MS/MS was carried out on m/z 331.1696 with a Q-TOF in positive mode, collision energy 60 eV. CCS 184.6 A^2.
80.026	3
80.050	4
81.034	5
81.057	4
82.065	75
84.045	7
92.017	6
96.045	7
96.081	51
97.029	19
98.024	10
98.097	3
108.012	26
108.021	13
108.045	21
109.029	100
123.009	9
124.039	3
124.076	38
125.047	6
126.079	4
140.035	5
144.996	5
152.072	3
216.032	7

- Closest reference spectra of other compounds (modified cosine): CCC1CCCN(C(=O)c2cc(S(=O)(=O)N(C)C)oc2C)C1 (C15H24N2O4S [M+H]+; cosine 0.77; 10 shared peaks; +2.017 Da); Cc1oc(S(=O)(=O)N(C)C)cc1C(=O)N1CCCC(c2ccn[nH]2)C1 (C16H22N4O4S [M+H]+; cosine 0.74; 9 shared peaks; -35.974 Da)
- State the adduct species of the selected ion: [M+H]+
- What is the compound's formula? C15H26N2O4S
- Formula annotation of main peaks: 216.032 C8H10NO4S+, 124.076 C7H10NO+, 109.029 C6H5O2+, 108.045 C6H6NO+, 108.021 C6H4O2+, 108.012 C2H6NO2S+, 96.081 C6H10N+, 82.065 C5H8N+
- Connectivity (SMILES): O=C(NC(CC)(CC)CC)c1cc(S(=O)(=O)N(C)C)oc1C
